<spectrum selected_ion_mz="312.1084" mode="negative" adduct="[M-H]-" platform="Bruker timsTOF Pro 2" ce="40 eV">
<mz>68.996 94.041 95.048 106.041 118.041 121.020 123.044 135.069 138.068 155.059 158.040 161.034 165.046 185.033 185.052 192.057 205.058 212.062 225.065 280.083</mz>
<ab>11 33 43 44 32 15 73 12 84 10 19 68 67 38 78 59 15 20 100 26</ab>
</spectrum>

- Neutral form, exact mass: 313.1150
- Peak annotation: 280.083 C12H9F3N5-, 225.065 C11H8F3N2-, 185.033 C8H4F3N2-, 161.034 C6H4F3N2-, 138.068 C6H8N3O-, 118.041 C6H4N3-, 106.041 C5H4N3-, 94.041 C4H4N3-
- The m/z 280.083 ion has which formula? C12H9F3N5-
- State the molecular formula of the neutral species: C13H14F3N5O
- Identify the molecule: 2-[(3S,4S)-3-methoxy-4-(1H-1,2,3-triazol-4-yl)pyrrolidin-1-yl]-3-(trifluoromethyl)pyridine
- Predicted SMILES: COC1CN(c2ncccc2C(F)(F)F)CC1c1c[nH]nn1
